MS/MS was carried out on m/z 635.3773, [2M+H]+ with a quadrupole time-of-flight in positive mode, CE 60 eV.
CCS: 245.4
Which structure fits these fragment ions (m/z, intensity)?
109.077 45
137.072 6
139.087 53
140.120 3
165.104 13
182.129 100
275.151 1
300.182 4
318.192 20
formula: C16H23N5O2
groups: amide; piperidine; pyrazole
smiles: Cc1nnc(C2CCCN(C(=O)Cc3c(C)n[nH]c3C)C2C)o1
